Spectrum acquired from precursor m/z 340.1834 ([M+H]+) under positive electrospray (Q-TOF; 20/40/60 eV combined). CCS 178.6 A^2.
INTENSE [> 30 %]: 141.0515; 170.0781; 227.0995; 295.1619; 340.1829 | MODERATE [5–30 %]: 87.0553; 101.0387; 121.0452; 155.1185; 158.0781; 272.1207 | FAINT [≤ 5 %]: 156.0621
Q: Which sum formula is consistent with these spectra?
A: C17H23F2N3O2
Q: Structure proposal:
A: C1(N(CC(N)=O)CC(=O)NCCc2c(F)cccc2F)CCCC1
